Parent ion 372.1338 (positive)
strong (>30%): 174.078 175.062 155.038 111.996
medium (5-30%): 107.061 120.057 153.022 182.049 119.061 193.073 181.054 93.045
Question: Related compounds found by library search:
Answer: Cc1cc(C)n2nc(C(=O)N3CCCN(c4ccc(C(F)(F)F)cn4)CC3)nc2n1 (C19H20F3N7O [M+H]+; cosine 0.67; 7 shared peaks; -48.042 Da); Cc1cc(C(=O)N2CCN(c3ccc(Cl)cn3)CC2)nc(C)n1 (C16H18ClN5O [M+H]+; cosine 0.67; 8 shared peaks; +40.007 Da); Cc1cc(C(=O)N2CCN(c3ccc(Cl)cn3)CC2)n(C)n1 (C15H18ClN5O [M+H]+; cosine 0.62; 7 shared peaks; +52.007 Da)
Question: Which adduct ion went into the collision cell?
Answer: [M+H]+
Question: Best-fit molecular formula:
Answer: C17H18ClN7O
Question: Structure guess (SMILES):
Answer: Cc1cc(C)n2nc(C(=O)N3CCN(c4ccc(Cl)cn4)CC3)nc2n1
Question: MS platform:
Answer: Bruker timsTOF Pro 2
Question: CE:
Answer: 60 eV
Question: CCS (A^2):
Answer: 185.1
